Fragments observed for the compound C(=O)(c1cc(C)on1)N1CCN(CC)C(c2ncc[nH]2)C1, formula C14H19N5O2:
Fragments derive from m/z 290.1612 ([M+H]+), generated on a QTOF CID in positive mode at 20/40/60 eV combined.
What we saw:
  [222.1252, 100] = C11H16N3O2+
  [112.1002, 20] = C6H12N2+
  [97.0768, 11] = C5H9N2+
  [193.0862, 9] = C9H11N3O2+
  [290.1622, 8] = C14H20N5O2+
  [111.0925, 7] = C6H11N2+
  [179.1063, 5]
  [180.1139, 5] = C9H14N3O+
  [150.0672, 5] = C7H8N3O+
  [164.0825, 4] = C8H10N3O+
  [69.0457, 3] = C3H5N2+
  [83.0610, 3] = C4H7N2+
